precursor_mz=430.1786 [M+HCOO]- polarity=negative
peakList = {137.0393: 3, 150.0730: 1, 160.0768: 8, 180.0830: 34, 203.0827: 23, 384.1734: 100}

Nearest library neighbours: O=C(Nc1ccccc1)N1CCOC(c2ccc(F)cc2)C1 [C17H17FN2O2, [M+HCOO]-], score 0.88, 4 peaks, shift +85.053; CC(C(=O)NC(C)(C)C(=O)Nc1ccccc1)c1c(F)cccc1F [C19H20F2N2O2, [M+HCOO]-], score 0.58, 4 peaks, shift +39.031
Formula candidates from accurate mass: C21H24FN3O3 (+0.6 ppm), C29H23N (-6.9 ppm), C19H23F4N3O (+6.9 ppm), C16H22F3N7O (-8.8 ppm); 78 CHNOPSFCl formulas within 10 ppm
Based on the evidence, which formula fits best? C21H24FN3O3
Write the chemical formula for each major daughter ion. 384.1734 C21H23FN3O3-, 203.0827 C11H11N2O2-, 180.0830 C10H11FNO-, 160.0768 C10H10NO-
Give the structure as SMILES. O=C(NCc1ccnc(OCC2CC2)c1)N1CCOC(c2ccc(F)cc2)C1
Instrument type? Bruker timsTOF Pro 2
Which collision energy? 20 eV
CCS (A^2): 207.1
